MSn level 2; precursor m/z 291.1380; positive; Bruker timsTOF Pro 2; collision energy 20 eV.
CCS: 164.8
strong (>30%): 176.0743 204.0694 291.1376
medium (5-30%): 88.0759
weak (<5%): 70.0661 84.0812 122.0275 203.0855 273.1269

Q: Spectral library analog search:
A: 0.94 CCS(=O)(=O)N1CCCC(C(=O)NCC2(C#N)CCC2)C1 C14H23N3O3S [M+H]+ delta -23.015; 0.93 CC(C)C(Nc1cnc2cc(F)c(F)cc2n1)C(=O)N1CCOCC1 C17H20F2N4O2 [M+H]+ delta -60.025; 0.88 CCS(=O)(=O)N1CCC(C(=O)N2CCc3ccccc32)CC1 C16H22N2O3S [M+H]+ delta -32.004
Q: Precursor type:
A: [M+H]+
Q: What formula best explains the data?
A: C12H22N2O4S
Q: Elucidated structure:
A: C1C(O)CC1NC(=O)C1CCCN(S(=O)(=O)CC)C1
Q: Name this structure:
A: 1-(ethanesulfonyl)-N-[(1r,3r)-3-hydroxycyclobutyl]piperidine-3-carboxamide
